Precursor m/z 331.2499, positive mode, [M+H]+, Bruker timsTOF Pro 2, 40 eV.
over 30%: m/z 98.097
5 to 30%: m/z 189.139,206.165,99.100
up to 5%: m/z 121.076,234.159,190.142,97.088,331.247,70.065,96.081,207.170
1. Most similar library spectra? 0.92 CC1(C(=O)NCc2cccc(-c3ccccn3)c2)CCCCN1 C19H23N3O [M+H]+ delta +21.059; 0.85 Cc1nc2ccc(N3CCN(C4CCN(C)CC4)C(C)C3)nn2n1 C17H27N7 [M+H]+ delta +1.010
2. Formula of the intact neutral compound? C19H30N4O
3. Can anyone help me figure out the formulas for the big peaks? 206.165 C12H20N3+; 189.139 C12H17N2+; 98.097 C6H12N+
4. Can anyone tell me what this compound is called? 2-methyl-N-{3-methyl-1-[(pyridin-2-yl)methyl]piperidin-4-yl}piperidine-2-carboxamide
5. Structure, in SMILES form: N1CCCCC1(C)C(=O)NC1CCN(Cc2ccccn2)CC1C
